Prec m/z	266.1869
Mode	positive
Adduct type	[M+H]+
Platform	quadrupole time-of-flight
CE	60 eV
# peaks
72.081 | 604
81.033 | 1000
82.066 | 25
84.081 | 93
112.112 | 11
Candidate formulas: C7H23N9S (-0.3 ppm), C14H23N3O2 (+2.2 ppm), C12H28NO3P (-4.0 ppm), C13H28ClNO2 (-4.7 ppm); 7 CHNOPSFCl formulas within 10 ppm. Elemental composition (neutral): C14H23N3O2. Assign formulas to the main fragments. 84.081 C5H10N+, 81.033 C5H5O+, 72.081 C4H10N+. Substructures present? tertiary amine, urea, pyrrolidine, furan. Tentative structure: C(NC(=O)N1CCC(CN(C)CC)C1)c1ccco1.
